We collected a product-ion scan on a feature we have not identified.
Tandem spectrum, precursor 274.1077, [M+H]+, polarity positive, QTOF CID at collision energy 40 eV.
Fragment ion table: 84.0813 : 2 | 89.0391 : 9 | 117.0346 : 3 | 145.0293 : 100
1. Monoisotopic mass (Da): 273.1001
2. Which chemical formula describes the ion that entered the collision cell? C15H16NO4+
3. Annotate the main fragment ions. 145.0293 C9H5O2+; 89.0391 C7H5+
4. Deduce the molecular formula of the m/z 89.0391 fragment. C7H5+
5. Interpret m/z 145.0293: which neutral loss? C6H11NO2
6. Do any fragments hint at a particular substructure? 84.0813 = tetrahydropyridinium (piperidine type)
7. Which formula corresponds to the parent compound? C15H15NO4
8. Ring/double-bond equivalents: 9
9. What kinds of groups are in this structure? carboxylic acid; amide; benzene ring; piperidine; furan
10. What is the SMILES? O=C(O)C1CCCCN1C(=O)c1coc2ccccc12
11. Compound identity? 1-(1-benzofuran-3-carbonyl)piperidine-2-carboxylic acid
